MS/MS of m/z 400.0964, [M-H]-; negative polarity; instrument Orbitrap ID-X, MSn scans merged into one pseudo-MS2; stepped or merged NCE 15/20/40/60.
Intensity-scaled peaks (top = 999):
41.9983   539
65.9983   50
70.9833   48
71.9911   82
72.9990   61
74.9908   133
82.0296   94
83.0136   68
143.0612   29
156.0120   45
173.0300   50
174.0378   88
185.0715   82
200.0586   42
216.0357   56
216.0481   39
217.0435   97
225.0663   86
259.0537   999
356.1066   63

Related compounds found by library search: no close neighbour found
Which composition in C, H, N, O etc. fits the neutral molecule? C19H19N3O5S
The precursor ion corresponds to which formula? C19H18N3O5S-
Peak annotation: 259.0537 C13H11N2O2S-; 225.0663 C13H9N2O2-; 185.0715 C11H9N2O-; 82.0296 C4H4NO-; 41.9983 CNO-
Class-specific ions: 41.9983 = cyanate
Compound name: oxacillin
Proposed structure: Cc1onc(-c2ccccc2)c1C(=O)NC1C(=O)N2C1SC(C)(C)C2C(=O)O
